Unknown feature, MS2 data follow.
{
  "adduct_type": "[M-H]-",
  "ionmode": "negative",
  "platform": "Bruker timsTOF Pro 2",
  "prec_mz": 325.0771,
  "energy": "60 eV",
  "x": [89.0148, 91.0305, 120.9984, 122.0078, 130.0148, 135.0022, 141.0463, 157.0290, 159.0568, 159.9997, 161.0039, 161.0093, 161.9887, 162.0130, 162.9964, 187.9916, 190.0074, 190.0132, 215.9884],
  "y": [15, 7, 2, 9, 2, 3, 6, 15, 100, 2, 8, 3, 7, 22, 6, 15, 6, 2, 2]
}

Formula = C16H14N4O2S
Groups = amide; benzene ring; thiazole
Smiles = Cc1ccccc1C(=O)Nc1nc(-c2c[nH]c(C(N)=O)c2)cs1
Name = 4-[2-(2-methylbenzamido)-1,3-thiazol-4-yl]-1H-pyrrole-2-carboxamide
